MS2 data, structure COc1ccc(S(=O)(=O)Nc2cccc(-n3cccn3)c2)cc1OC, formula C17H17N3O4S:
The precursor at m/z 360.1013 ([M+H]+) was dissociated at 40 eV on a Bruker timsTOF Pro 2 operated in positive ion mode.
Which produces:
# Large (above 30% of base peak)
159.080
# Medium (5-30%)
104.049 119.061 131.061 137.060 138.066
# Small (below 5%)
77.040 95.050 105.035 123.997 132.069 144.053 145.060 153.056 158.071 172.087
CCS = 262.4
